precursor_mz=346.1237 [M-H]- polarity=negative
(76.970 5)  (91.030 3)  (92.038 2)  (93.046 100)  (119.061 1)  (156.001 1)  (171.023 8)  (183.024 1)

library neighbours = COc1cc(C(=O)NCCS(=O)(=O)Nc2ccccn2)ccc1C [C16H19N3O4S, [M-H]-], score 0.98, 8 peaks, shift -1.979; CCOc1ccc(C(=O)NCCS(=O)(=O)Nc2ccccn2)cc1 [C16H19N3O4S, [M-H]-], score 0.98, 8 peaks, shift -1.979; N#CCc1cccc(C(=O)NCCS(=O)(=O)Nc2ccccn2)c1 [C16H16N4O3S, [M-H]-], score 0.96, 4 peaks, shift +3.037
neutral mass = 347.1304
candidate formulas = C17H21N3O3S (+1.8 ppm), C13H25F3NO2PS (+4.0 ppm), C10H15F6N7 (+4.8 ppm), C18H22NO4P (+6.7 ppm); 72 CHNOPSFCl formulas within 10 ppm
formula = C17H21N3O3S
smiles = CC(C)c1ccc(C(=O)NCCS(=O)(=O)Nc2ccccn2)cc1
name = 4-(propan-2-yl)-N-{2-[(pyridin-2-yl)sulfamoyl]ethyl}benzamide
instrument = Bruker timsTOF Pro 2
collision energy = 40 eV
ccs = 185.9
